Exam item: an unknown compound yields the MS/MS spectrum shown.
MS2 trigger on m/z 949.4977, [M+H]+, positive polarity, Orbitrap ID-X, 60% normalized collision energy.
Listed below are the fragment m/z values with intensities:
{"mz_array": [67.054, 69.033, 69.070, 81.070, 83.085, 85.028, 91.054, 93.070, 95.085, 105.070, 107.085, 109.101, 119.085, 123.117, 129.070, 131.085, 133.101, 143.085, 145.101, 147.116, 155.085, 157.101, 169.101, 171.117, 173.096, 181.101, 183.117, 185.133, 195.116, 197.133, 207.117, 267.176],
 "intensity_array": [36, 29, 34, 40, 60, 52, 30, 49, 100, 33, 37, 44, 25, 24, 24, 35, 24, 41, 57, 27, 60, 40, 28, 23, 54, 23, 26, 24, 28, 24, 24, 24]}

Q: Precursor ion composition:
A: C46H77O20+
Q: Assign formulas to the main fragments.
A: 95.085 C7H11+, 85.028 C4H5O2+, 83.085 C6H11+
Q: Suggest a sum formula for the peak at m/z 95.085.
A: C7H11+
Q: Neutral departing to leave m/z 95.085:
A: C39H66O20
Q: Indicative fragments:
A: 69.070 = prenyl cation
Q: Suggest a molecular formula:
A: C46H76O20
Q: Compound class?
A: Steroidal glycosides
Q: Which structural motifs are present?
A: alcohol; glycoside; epoxide; steroid-type tetracycle
Q: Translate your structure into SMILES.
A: CC(C)=C(C)CC(O)C(C)C1CCC2C3C4OC4C4(O)CC(OC5OC(CO)C(OC6OC(CO)C(OC7OC(CO)C(O)C(O)C7O)C(O)C6O)C(O)C5O)CC(O)C4(C)C3CCC12C
